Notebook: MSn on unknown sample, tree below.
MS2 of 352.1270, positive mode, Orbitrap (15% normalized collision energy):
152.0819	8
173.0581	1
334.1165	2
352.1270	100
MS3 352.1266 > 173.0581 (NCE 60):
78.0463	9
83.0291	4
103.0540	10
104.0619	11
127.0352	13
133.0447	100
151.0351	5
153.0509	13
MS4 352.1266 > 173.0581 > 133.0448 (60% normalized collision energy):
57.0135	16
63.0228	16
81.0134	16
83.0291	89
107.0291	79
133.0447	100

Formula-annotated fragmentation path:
C17H17F3N3O2+ -(C8H9N3O2)-> C9H8F3+ -(F2H2)-> C9H6F+
ADDUCT	[M+H]+
FORMULA	C17H16F3N3O2
SMILES	CNC(=O)c1ccc(NC(=O)C(C)c2ccc(C(F)(F)F)cc2)nc1
NAME	N-methyl-6-{2-[4-(trifluoromethyl)phenyl]propanamido}pyridine-3-carboxamide
